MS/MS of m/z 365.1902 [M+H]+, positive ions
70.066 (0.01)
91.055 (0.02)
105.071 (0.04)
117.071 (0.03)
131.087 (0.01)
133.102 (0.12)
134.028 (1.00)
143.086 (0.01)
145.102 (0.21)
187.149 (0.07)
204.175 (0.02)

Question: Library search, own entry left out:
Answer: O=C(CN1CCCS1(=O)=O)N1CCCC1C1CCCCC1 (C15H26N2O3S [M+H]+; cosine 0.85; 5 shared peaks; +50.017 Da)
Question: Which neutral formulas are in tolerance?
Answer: C19H28N2O3S (+2.4 ppm), C19H28F4S (-5.1 ppm), C10H25N10O3P (-5.3 ppm), C16H30ClFN4S (-9.5 ppm); 57 CHNOPSFCl formulas within 10 ppm
Question: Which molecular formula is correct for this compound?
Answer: C19H28N2O3S
Question: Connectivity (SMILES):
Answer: CC(C)c1ccc(C2CCCCN2C(=O)CN2CCCS2(=O)=O)cc1
Question: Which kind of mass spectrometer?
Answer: Bruker timsTOF Pro 2
Question: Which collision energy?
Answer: 40 eV
Question: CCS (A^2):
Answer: 190.7
